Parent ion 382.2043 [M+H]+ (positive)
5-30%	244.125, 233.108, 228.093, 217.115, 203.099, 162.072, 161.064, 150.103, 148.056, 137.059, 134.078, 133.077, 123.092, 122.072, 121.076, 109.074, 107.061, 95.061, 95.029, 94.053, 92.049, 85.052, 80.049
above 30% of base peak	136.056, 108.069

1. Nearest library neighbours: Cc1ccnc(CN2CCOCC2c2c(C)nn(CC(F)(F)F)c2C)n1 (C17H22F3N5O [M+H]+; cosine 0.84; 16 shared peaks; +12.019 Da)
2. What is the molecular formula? C21H24FN5O
3. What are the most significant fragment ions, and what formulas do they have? 233.108 C13H14FN2O+, 217.115 C13H14FN2+, 203.099 C12H12FN2+, 122.072 C6H8N3+, 121.076 C7H9N2+, 95.061 C5H7N2+, 95.029 C6H4F+, 80.049 C5H6N+
4. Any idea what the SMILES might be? n1cnc(CN2CCOCC2c2c(C)nn(-c3ccccc3F)c2C)cc1C
5. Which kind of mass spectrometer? Bruker timsTOF Pro 2
6. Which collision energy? 60 eV
7. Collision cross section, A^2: 189.7
